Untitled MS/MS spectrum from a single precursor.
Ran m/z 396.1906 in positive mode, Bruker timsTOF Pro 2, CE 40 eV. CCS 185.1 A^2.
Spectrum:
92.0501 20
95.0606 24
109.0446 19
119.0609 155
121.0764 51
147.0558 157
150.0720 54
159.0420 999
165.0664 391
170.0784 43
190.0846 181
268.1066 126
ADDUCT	[M+H]+
NEUTRAL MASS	395.1821
PRECURSOR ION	C20H25F3N3O2+
FRAGMENTS	190.0846 C9H11F3N+, 165.0664 C8H9N2O2+, 159.0420 C8H6F3+, 147.0558 C8H7N2O+, 121.0764 C7H9N2+, 119.0609 C7H7N2+
FORMULA	C20H24F3N3O2
RDBE	9
GROUPS	amide, benzene ring, pyrazole, trifluoromethyl
SMILES	CC(C)n1nccc1C1OCCC1C(=O)N(C)Cc1ccccc1C(F)(F)F
